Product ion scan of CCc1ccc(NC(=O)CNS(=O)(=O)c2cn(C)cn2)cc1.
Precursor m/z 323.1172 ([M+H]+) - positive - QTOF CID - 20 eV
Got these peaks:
s, > 30 %: [83.061 [C4H7N2+]; 174.034; 323.118 [C14H19N4O3S+]]
m, 5–30 %: [145.007 [C4H5N2O2S+]; 163.018; 241.064 [C10H13N2O3S+]]
w, ≤ 5 %: [176.030; 202.029]
